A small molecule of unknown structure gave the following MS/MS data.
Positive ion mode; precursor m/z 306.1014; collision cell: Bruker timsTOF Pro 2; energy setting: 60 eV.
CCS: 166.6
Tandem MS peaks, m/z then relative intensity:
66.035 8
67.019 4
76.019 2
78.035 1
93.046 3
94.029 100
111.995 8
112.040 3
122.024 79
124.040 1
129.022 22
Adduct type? [M+H]+. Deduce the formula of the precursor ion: C15H17ClN3O2+. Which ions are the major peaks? 129.022 C5H6ClN2+, 122.024 C6H4NO2+, 111.995 C5H3ClN+, 94.029 C5H4NO+, 66.035 C4H4N+. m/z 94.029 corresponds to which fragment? C5H4NO+. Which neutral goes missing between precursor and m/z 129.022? C10H11NO2. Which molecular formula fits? C15H16ClN3O2. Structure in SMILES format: O(CC(C)C)c1ncccc1C(=O)Nc1ncccc1Cl.
